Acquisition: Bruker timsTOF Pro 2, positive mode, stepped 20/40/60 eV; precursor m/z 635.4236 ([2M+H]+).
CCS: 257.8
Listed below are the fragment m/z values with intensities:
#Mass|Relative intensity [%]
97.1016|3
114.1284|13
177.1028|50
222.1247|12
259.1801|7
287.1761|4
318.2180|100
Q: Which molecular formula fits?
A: C18H27N3O2
Q: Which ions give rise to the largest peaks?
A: 318.2180 C18H28N3O2+, 287.1761 C17H23N2O2+, 259.1801 C16H23N2O+, 222.1247 C11H16N3O2+, 177.1028 C10H13N2O+, 114.1284 C7H16N+, 97.1016 C7H13+
Q: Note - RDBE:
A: 7
Q: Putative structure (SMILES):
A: CNC(=O)Cc1ccc(NCC(=O)NC2CCCCC2C)cc1
Q: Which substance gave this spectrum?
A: 2-({4-[(methylcarbamoyl)methyl]phenyl}amino)-N-(2-methylcyclohexyl)acetamide
